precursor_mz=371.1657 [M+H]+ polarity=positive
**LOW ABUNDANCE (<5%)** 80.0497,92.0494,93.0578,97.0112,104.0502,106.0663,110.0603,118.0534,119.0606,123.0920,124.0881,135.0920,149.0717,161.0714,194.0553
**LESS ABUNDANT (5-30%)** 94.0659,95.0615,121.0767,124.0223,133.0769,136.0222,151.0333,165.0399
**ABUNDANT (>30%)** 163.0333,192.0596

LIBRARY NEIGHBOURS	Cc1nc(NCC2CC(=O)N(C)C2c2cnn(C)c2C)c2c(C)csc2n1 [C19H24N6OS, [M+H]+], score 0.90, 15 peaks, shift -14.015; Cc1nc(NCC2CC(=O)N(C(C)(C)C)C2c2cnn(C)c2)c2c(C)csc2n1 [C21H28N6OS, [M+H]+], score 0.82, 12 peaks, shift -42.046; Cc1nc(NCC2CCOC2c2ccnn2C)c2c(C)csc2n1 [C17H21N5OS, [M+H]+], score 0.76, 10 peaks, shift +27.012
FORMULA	C18H22N6OS
PRECURSOR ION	C18H23N6OS+
GROUPS	lactam, thiophene, pyrazole, pyrimidine
SMILES	Cc1nc(NCC2CC(=O)N(C)C2c2cnn(C)c2)c2c(C)csc2n1
INSTRUMENT	Bruker timsTOF Pro 2
COLLISION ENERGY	60 eV
CCS	189.4
